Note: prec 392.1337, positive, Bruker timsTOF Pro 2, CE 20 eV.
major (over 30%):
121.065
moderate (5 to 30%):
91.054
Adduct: [M+H]+
Candidate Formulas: C10H23FN5O8P (-1.0 ppm), C18H16F3N5O2 (+2.1 ppm), C12H27ClFN5O2S2 (-3.7 ppm), C21H13N9 (-7.6 ppm); 125 CHNOPSFCl formulas within 10 ppm
Formula: C18H16F3N5O2
Fragments: 121.065 C8H9O+; 91.054 C7H7+
Diagnostic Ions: 91.054 = benzyl/tropylium
Smiles: COc1ccccc1CNC(=O)Cn1nnc(-c2cccc(C(F)(F)F)c2)n1
